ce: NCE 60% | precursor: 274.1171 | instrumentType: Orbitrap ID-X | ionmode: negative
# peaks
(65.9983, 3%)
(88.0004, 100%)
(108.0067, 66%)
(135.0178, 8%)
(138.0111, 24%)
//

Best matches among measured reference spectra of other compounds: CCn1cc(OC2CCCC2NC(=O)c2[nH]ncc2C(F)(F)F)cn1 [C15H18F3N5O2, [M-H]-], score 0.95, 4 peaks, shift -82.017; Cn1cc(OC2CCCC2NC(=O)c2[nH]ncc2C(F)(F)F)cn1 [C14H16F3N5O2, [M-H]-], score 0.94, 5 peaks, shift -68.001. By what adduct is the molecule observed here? [M-H]-. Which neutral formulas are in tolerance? C12H16F3N3O (-0.6 ppm), C10H21N5S2 (+2.0 ppm), C15H15F2N3 (+3.5 ppm), C9H17F4N3O2 (-4.8 ppm); 6 CHNOPSFCl formulas within 5 ppm. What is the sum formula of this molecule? C12H16F3N3O. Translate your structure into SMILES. CC(C)C1CC(NC(=O)c2[nH]ncc2C(F)(F)F)C1.
